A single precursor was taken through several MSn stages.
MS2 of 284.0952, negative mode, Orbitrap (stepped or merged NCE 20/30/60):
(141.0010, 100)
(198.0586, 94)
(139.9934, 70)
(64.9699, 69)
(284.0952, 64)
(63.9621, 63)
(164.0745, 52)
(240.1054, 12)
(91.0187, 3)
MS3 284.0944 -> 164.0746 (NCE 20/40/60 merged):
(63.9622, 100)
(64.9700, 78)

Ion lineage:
C13H18NO4S- -(C7H4O2)-> C6H14NO2S-
- Determine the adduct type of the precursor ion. [M-H]-
- Which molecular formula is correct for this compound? C13H19NO4S
- Tentative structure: c1cc(C(=O)O)ccc1S(=O)(=O)N(CCC)CCC
- Proper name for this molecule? probenecid
